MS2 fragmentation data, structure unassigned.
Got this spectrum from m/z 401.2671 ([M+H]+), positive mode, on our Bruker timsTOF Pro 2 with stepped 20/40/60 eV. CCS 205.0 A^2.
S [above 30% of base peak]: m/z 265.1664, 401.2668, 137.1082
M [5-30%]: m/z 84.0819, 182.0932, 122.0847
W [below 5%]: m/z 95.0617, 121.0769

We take [M+H]+, so the intact neutral weighs 401.2671 - 1.0073 = 400.2598 Da.
Mass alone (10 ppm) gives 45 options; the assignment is C21H32N6O2, error +2.9 ppm, RDBE 9.
Fragments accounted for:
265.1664 C13H21N4O2+, loss of C8H12N2
182.0932 C8H12N3O2+, loss of C13H21N3
137.1082 C8H13N2+, loss of C13H20N4O2
122.0847 C7H10N2+, loss of C14H23N4O2
95.0617 C5H7N2+, loss of C16H26N4O2
84.0819 C5H10N+, loss of C16H23N5O2; tetrahydropyridinium (piperidine type)
Cleavage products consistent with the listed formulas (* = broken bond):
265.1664 *N1CCCC(n2ncc(N3CCOCC3)cc2=O)C1
182.0932 *n1ncc(N2CCOCC2)cc1=O
137.1082 *Cc1c[nH]nc1C(C)(C)C
122.0847 *c1c[nH]nc1C(C)(C)C
Formula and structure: C21H32N6O2; c1(C(C)(C)C)n[nH]cc1CN1CCCC(n2ncc(N3CCOCC3)cc2=O)C1
